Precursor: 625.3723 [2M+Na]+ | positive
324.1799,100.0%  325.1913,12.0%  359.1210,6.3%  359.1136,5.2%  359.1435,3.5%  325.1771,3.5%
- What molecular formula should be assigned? C16H23N5O
- Rings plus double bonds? 8
- Which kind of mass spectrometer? Bruker timsTOF Pro 2
- Which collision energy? 40 eV
- CCS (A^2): 248.5
